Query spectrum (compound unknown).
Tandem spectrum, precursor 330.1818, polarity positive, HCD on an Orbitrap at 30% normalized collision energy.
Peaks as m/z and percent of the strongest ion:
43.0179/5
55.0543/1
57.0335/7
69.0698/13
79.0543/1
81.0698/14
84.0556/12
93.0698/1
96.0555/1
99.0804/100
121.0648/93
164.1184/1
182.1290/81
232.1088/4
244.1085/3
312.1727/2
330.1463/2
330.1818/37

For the [M+H]+ case the neutral comes to 330.1818 - 1.0073 = 329.1745 Da.
17 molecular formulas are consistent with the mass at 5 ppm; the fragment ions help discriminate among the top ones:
C11H23N9OS -0.3 ppm, 100%
C15H24FN3O4 -1.7 ppm, 99%
C18H23N3O3 +1.8 ppm, 100%
C13H24ClN7O +4.4 ppm, 100%
C12H24N7O2P +4.9 ppm, 98%
Equal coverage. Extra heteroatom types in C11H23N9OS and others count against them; C18H23N3O3 stands (+1.8 ppm, RDBE 9).
How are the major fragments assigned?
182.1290 C9H16N3O+, loss of C9H8O2
121.0648 C8H9O+, loss of C10H15N3O2
99.0804 C6H11O+, loss of C12H13N3O2
81.0698 C6H9+, loss of C12H15N3O3
69.0698 C5H9+, loss of C13H15N3O3
Putative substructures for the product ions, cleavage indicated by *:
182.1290 *Nc1cnn(CC2CCOCC2)c1
121.0648 *Cc1ccccc1OC
99.0804 *CC1CCOCC1
Best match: COc1ccccc1CC(=O)Nc1cnn(CC2CCOCC2)c1 [C18H23N3O3]
